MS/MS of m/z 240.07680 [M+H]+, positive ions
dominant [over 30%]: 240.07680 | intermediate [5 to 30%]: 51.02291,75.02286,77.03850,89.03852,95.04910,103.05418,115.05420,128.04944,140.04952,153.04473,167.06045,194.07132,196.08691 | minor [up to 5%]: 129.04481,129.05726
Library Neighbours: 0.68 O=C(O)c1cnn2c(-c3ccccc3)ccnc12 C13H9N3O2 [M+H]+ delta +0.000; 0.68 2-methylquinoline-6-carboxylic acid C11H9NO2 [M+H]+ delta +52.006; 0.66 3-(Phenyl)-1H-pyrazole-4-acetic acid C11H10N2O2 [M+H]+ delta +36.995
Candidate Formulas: C13H9N3O2 (+0.2 ppm), C5H11ClFN7O (-1.0 ppm), C10H13ClF3N (+2.8 ppm), C10H10FN3O3 (-4.6 ppm); 7 CHNOPSFCl formulas within 5 ppm
Formula: C13H9N3O2
Fragments: 196.08691 C12H10N3+; 194.07132 C12H8N3+; 77.03850 C6H5+; 75.02286 C6H3+
Neutral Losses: CO2 (carbon dioxide) to 196.08691; CH2O2 (formic acid (or H2O + CO)) to 194.07132
Diagnostic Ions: 77.03850 = phenyl
Smiles: c1cc(-c2ccccc2)n2nc(C(=O)O)cc2n1
Instrument: Orbitrap ID-X, MSn scans merged into one pseudo-MS2
Collision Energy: merged NCE 20/40/45/60
